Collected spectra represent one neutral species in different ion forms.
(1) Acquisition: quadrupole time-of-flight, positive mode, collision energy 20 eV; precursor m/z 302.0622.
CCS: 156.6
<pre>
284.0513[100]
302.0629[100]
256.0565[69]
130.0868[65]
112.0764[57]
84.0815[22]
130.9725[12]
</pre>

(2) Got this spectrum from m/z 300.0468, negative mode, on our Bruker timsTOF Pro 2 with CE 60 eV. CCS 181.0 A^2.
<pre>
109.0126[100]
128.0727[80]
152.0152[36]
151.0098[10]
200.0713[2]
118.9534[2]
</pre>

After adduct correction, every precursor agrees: 301.0549 from 302.0622 as [M+H]+; 301.0541 from 300.0468 as [M-H]-.
Q: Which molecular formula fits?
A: C13H16ClNO3S
Q: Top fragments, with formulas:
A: from the [M+H]+ precursor, 284.0513 C13H15ClNO2S+, 256.0565 C12H15ClNOS+, 130.0868 C6H12NO2+, 112.0764 C6H10NO+, 84.0815 C5H10N+
Q: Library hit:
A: 1-[3-(4-chlorothiophen-2-yl)propanoyl]piperidine-3-carboxylic acid
Q: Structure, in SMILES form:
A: O=C(O)C1CCCN(C(=O)CCc2cc(Cl)cs2)C1
